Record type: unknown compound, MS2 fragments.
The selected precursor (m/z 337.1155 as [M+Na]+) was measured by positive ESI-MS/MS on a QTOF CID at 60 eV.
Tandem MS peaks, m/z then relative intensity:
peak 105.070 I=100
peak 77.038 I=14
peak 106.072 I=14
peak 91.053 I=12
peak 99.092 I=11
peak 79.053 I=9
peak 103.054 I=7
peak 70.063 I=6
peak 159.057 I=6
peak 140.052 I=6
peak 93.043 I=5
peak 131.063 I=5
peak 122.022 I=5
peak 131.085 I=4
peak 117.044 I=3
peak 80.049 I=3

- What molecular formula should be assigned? C17H18N2O4
- Can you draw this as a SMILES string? CCOc1ncccc1C(=O)NC(CC(=O)O)c1ccccc1
